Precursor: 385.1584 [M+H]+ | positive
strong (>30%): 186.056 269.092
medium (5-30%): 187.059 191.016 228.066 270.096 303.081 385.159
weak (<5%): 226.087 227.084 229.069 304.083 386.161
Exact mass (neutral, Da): 384.1508
Formulas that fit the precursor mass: C21H24N2O3S (+0.9 ppm), C18H25FN2O4S (-2.0 ppm), C15H26ClF5O3 (+5.4 ppm), C23H22F2O3 (-6.7 ppm); 111 CHNOPSFCl formulas within 10 ppm
What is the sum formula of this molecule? C21H24N2O3S
What's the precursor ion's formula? C21H25N2O3S+
Suggested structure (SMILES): Cc1noc(C)c1NC(=O)c1oc2ccccc2c1CSC1CCCCC1
Instrument: Bruker timsTOF Pro 2
Which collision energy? 20 eV
Collision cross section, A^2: 194.7
